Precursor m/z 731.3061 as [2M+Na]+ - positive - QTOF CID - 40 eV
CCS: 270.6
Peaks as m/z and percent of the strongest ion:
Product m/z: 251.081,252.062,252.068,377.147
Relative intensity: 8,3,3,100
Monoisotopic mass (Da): 354.1580
Predicted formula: C20H22N2O4
Assigned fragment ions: 377.147 C20H22N2NaO4+; 252.062 C13H11NNaO3+; 251.081 C15H11N2O2+
Molecular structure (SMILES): c1(COc2cccc(C(=O)NC3(C(=O)O)CCCCC3)c2)cccnc1
